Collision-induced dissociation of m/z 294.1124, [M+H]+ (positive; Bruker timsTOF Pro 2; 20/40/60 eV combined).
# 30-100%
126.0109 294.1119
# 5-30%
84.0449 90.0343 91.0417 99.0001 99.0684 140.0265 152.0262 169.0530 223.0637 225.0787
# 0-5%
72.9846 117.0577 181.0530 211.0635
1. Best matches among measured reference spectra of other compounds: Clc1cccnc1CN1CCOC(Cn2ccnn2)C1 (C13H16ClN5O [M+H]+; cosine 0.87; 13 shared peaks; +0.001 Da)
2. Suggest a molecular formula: C13H16ClN5O
3. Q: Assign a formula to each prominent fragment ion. 225.0787 C11H14ClN2O+, 223.0637 C11H12ClN2O+, 169.0530 C8H10ClN2+, 140.0265 C7H7ClN+, 126.0109 C6H5ClN+, 91.0417 C6H5N+, 90.0343 C6H4N+, 84.0449 C4H6NO+
4. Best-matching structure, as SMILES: Clc1ccc(CN2CCOC(Cn3ccnn3)C2)nc1
5. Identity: 4-[(5-chloropyridin-2-yl)methyl]-2-[(1H-1,2,3-triazol-1-yl)methyl]morpholine
